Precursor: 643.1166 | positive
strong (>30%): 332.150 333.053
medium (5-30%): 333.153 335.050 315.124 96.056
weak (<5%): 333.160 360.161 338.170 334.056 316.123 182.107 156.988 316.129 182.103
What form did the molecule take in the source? [2M+Na]+. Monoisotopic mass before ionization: 310.0633. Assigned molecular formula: C13H12ClFN4O2. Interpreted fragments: 96.056 C4H6N3+. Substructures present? amide, benzene ring, aryl fluoride, aryl chloride. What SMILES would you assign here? O=C(NC1CCOC1c1ncn[nH]1)c1cccc(Cl)c1F. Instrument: Bruker timsTOF Pro 2. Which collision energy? 20/40/60 eV combined. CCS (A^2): 234.5.
